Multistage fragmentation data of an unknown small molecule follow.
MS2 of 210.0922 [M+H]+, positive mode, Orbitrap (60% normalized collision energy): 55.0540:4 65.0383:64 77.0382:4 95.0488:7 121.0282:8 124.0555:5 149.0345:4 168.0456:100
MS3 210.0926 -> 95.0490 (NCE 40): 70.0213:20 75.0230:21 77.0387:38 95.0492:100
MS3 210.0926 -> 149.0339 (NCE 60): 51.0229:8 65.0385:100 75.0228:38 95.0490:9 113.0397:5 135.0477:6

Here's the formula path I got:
C11H13FNO2+ -(C5H6FNO)-> C6H7O+
{"formula": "C11H12FNO2", "smiles": "O=C(O)c1ccc(N2CCCC2)c(F)c1", "name": "3-fluoro-4-pyrrolidinobenzoic acid"}
